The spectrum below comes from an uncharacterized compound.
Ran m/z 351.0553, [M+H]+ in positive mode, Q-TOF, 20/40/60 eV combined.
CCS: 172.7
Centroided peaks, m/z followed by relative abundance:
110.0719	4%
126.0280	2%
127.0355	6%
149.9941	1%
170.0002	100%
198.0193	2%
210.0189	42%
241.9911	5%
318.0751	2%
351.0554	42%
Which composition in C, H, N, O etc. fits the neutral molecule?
C15H12F2N4S2
List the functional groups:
thioether, benzene ring, thiazole, aryl fluoride
Top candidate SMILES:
n1nc(SCc2nc(-c3c(F)cccc3F)cs2)[nH]c1C1CC1
